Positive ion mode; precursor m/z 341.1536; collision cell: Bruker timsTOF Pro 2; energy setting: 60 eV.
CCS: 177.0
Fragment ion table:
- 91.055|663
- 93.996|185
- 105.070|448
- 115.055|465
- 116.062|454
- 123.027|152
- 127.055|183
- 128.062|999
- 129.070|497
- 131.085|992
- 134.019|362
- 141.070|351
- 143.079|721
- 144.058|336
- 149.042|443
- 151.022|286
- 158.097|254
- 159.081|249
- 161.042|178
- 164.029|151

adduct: [M+H]+
formula: C16H24N2O4S
name: rac-(3R,4S)-1-[methyl(propan-2-yl)sulfamoyl]-4-(4-methylphenyl)pyrrolidine-3-carboxylic acid
smiles: Cc1ccc(C2CN(S(=O)(=O)N(C)C(C)C)CC2C(=O)O)cc1
